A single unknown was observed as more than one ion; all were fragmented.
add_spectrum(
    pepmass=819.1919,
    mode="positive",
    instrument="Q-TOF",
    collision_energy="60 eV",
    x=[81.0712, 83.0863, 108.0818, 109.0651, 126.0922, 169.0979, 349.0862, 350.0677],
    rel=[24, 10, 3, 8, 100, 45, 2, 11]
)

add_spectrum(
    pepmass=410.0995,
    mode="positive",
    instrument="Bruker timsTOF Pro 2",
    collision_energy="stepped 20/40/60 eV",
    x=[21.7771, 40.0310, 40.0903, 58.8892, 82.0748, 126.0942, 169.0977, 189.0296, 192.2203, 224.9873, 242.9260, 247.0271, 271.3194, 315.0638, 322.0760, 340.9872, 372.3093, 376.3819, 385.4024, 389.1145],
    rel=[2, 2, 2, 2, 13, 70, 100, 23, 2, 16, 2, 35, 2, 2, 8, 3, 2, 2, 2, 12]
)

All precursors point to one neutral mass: 409.0923 from 819.1919 as [2M+H]+, 409.0922 from 410.0995 as [M+H]+.
- Formula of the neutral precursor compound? C15H18F3N3O5S
- Propose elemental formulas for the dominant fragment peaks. from the [2M+H]+ precursor, 126.0922 C7H12NO+, 109.0651 C7H9O+, 83.0863 C6H11+, 81.0712 C6H9+
- Suggested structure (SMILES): NC(=O)NC(=O)C1CCC(NS(=O)(=O)c2cccc(OC(F)(F)F)c2)CC1
